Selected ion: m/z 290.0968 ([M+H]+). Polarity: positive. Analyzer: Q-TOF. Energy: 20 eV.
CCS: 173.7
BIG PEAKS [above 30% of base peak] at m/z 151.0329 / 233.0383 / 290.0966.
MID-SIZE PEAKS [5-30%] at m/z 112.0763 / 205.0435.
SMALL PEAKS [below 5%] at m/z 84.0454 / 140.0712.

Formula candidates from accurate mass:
C9H18F2NO5P (+1.6 ppm), C12H20NO3PS (-2.2 ppm), C14H15N3O2S (+3.5 ppm), C8H17F2N3O4S (-4.4 ppm), C11H16F5NS (-9.8 ppm); 41 CHNOPSFCl formulas within 10 ppm
What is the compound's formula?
C14H15N3O2S
What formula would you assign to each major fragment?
233.0383 C11H9N2O2S+, 205.0435 C10H9N2OS+, 151.0329 C7H7N2S+
Total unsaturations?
9
Give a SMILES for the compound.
c12cc(NC(=O)C3CC(=O)N(CC)C3)ccc1scn2
